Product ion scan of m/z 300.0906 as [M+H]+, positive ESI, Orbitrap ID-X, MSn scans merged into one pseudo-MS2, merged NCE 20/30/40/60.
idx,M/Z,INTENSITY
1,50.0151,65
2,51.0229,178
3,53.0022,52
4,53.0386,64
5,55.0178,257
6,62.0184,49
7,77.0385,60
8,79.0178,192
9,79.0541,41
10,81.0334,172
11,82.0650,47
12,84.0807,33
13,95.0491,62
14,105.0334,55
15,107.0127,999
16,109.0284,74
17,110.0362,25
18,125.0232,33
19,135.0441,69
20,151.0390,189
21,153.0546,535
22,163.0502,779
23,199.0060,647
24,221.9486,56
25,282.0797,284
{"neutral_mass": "299.0827", "precursor_ion": "C13H18NO5S+", "fragments": "282.0797 C13H16NO4S+, 199.0060 C8H7O4S+, 109.0284 C6H5O2+, 107.0127 C6H3O2+, 81.0334 C5H5O+, 79.0178 C5H3O+, 55.0178 C3H3O+, 51.0229 C4H3+", "neutral_losses": "H2O (water) to 282.0797", "formula": "C13H17NO5S", "rdbe": "6", "groups": "alcohol, sulfonamide, benzene ring, pyrrolidine", "smiles": "CC1(O)CCN(S(=O)(=O)c2ccc3c(c2)OCCO3)C1"}
